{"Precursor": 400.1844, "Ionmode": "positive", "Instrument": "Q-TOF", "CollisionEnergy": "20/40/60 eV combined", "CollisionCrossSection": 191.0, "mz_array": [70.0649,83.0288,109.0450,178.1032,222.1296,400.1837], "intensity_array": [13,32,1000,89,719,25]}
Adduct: [M+H]+. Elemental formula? C22H23F2N3O2. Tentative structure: Fc1ccc(CN(Cc2nc(Cc3cccc(F)c3)no2)C2CCOCC2)cc1.
